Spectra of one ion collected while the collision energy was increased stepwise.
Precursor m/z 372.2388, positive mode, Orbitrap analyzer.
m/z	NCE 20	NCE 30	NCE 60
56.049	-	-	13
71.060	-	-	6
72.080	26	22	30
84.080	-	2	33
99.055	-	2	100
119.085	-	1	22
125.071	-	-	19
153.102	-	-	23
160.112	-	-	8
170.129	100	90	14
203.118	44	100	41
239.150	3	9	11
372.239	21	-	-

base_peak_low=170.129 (C8H16N3O+); base_peak_high=99.055 (C4H7N2O+)
adduct	[M+H]+
fragments	239.150 C11H19N4O2+; 203.118 C12H15N2O+; 170.129 C8H16N3O+; 153.102 C8H13N2O+; 125.071 C6H9N2O+; 119.085 C9H11+; 99.055 C4H7N2O+; 84.080 C5H10N+
formula	C20H29N5O2
smiles	O=C(NCCN1CCc2ccccc2C1)N1CCC(N2CCNC2=O)CC1
